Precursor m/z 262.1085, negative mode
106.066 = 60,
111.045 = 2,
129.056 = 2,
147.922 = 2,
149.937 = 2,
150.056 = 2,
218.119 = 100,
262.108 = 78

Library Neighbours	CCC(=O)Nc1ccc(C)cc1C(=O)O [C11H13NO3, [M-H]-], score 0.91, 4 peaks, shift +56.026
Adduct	[M-H]-
Neutral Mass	263.1158
Candidate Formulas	C14H17NO4 (+0.1 ppm), C12H19F2NOS (+0.9 ppm), C7H14F5N5 (-4.4 ppm); 7 CHNOPSFCl formulas within 5 ppm
Formula	C14H17NO4
Smiles	C1COCCC1C(=O)Nc1ccc(C(=O)O)c(C)c1
Instrument	Orbitrap ID-X
Collision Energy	NCE 20/30/60 merged
